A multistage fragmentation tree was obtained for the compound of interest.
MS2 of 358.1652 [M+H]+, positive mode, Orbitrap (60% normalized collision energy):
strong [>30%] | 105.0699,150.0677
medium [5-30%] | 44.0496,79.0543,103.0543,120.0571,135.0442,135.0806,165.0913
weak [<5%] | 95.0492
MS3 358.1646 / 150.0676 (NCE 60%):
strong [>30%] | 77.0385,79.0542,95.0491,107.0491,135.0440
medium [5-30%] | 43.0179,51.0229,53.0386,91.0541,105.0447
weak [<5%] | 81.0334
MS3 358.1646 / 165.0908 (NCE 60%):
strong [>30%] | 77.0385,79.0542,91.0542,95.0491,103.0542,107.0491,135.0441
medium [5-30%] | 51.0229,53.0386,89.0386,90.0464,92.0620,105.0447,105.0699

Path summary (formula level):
C20H24NO5+, minus C11H14NO3 gives C9H10O2+
C20H24NO5+, minus C10H11NO3 gives C10H13O2+
Deduce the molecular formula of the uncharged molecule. C20H23NO5
SMILES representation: CC(NC(=O)CCc1ccc(C(=O)O)cc1)c1cc(OC)ccc1OC
